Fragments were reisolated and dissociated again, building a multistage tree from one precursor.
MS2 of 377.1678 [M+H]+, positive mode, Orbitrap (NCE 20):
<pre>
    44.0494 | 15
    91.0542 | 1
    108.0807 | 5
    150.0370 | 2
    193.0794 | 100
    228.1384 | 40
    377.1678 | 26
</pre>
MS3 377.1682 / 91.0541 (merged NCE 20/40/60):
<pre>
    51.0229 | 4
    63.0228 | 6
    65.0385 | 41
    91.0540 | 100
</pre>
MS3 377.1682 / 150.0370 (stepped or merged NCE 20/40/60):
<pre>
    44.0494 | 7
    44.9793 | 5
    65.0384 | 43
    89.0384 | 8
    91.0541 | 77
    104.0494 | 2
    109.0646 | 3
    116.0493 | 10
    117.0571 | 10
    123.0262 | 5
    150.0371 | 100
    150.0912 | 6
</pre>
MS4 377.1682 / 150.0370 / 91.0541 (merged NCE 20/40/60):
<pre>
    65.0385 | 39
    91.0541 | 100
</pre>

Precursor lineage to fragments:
C23H25N2OS+, minus C16H18N2OS gives C7H7+
C23H25N2OS+, minus C15H17NO gives C8H8NS+, minus CHNS gives C7H7+
{"formula": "C23H24N2OS", "smiles": "Cc1ccccc1NC(S)=NCCOc1ccccc1Cc1ccccc1"}
